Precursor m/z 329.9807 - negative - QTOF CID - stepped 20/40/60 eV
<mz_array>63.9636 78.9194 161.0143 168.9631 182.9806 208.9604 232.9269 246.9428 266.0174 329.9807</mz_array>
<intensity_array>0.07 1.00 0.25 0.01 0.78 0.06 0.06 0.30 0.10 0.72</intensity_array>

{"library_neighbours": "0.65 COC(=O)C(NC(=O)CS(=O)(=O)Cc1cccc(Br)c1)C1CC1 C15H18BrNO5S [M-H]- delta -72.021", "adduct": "[M-H]-", "formula": "C12H14BrNO3S", "smiles": "C=CCNC(=O)CS(=O)(=O)Cc1ccc(Br)cc1"}
